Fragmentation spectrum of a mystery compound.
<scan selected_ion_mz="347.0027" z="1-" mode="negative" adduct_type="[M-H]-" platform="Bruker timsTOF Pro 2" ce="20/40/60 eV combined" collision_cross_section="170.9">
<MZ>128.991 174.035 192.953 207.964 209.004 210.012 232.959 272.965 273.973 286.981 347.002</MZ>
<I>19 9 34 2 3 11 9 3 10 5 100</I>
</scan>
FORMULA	C11H10ClFN4O4S
SMILES	COC(=O)Cn1cnc(NS(=O)(=O)c2ccc(F)c(Cl)c2)n1
NAME	methyl 2-[3-(3-chloro-4-fluorobenzenesulfonamido)-1H-1,2,4-triazol-1-yl]acetate
